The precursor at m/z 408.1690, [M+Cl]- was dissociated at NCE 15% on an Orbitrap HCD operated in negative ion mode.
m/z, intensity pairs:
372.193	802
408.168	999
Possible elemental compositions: C20H27N3O4 (-1.5 ppm), C11H29FN7O4P (-1.8 ppm), C20H30ClF2NO (+3.2 ppm); 26 CHNOPSFCl formulas within 5 ppm
Elemental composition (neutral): C20H27N3O4
What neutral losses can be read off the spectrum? ClH (hydrogen chloride) to 372.193
Resolved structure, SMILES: CCC(=O)N1CCCCC1C(=O)NC1CC(=O)N(c2cccc(OC)c2)C1
